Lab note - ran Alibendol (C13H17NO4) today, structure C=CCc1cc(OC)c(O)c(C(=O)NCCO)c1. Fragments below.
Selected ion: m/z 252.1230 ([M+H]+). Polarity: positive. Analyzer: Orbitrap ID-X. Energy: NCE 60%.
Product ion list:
55.0176:14[C3H3O+] 79.0539:72[C6H7+] 91.0539:98[C7H7+] 92.0617:23[C7H8+] 95.0489:31[C6H7O+] 103.0539:65[C8H7+] 105.0696:30[C8H9+] 107.0489:18[C7H7O+] 115.0540:32[C9H7+] 119.0489:19[C8H7O+] 120.0568:100[C8H8O+] 131.0489:24[C9H7O+] 147.0439:19[C9H7O2+] 148.0518:34[C9H8O2+] 191.0704:55[C11H11O3+] 194.0574:15[C10H10O4+]
